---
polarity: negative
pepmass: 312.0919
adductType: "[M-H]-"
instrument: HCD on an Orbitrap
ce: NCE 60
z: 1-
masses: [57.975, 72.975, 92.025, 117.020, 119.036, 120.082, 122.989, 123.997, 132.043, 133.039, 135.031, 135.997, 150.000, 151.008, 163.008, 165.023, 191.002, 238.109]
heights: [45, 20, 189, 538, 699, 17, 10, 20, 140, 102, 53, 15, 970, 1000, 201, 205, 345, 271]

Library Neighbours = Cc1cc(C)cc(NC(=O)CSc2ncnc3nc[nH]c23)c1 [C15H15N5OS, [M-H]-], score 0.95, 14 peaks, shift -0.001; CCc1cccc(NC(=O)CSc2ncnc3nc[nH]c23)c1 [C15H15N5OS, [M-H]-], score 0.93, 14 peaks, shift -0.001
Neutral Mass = 313.0997
Candidate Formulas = C15H15N5OS (-1.8 ppm), C16H21Cl2NO (-2.7 ppm), C10H18F2N3O4P (-3.6 ppm), C11H18ClF2N3O3 (-4.1 ppm); 21 CHNOPSFCl formulas within 5 ppm
Formula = C15H15N5OS
Fragments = 191.002 C7H3N4OS-, 165.023 C6H5N4S-, 163.008 C6H3N4S-, 151.008 C5H3N4S-, 150.000 C5H2N4S-, 119.036 C5H3N4-, 117.020 C5HN4-, 57.975 CNS-
Smiles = Cc1cccc(C)c1NC(=O)CSc1ncnc2nc[nH]c12
